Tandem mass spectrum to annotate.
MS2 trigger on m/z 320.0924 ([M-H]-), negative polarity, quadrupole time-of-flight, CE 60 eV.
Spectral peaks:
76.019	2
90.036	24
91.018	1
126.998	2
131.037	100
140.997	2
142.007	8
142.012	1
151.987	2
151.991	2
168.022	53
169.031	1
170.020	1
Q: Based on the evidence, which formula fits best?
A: C14H16ClN5O2
Q: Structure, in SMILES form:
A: N1(C(=O)Cn2nnnc2C(C)C)CCOc2c(Cl)cccc21
